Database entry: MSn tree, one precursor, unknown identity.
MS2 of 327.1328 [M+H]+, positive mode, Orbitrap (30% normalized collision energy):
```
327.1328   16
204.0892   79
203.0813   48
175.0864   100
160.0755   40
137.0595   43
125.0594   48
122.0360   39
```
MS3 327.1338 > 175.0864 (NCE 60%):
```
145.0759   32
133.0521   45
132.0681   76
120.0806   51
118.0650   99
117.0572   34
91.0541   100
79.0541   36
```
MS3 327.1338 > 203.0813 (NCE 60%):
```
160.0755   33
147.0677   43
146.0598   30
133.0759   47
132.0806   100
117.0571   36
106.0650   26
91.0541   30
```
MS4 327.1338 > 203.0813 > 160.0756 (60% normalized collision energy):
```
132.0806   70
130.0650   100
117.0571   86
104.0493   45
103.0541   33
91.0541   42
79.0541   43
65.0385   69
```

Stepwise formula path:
C18H19N2O4+ -(C8H8O3)-> C10H11N2O+
C18H19N2O4+ -(C7H8O2)-> C11H11N2O2+ -(CHNO)-> C10H10NO+
Which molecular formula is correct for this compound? C18H18N2O4. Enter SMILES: COc1ccccc1OCC(=O)Nc1ccc2c(c1)CC(=O)N2C.
